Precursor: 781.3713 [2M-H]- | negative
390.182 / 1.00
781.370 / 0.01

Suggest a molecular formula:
C23H25N3O3
MS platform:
Bruker timsTOF Pro 2
CE:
20 eV
Collision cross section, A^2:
277.7
